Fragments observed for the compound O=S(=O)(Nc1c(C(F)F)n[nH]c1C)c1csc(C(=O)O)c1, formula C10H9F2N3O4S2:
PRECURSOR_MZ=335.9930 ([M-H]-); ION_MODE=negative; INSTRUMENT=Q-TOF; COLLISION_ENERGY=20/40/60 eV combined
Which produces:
80.979 <3> [C4HS-] 82.995 <30> 120.998 <8> 126.046 <4> [C5H5FN3-] 144.055 <4> 146.958 <100> [C4H3O2S2-] 164.029 <2> 172.052 <5> 176.028 <8> 188.028 <15> 208.001 <6> 233.981 <8> 251.990 <23> 271.997 <10> [C9H7FN3O2S2-] 292.003 <15> [C9H8F2N3O2S2-] 315.987 <6> [C10H7FN3O4S2-]
CCS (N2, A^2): 165.7
